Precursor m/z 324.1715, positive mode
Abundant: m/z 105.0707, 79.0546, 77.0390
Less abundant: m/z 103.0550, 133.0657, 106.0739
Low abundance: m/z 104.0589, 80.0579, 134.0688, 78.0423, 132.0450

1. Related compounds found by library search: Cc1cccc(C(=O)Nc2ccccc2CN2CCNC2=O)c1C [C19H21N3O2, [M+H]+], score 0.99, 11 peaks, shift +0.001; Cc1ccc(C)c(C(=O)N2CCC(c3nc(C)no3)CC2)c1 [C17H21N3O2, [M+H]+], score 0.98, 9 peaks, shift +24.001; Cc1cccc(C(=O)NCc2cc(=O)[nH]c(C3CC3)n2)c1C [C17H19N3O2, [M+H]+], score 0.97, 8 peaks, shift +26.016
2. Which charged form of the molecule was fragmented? [M+H]+
3. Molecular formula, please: C19H21N3O2
4. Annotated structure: Cc1ccc(C(=O)Nc2ccccc2CN2CCNC2=O)c(C)c1
5. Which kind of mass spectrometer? Bruker timsTOF Pro 2
6. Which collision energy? 60 eV
7. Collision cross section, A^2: 178.4
